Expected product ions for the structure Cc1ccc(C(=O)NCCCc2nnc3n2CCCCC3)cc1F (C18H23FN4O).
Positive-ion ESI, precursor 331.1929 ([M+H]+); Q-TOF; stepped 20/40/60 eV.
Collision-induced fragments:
Large, over 30%: 137.041 178.135 331.195
Medium, 5 to 30%: 109.045 122.072 123.079 136.088
Small, up to 5%: 83.029
Collision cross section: 184.3
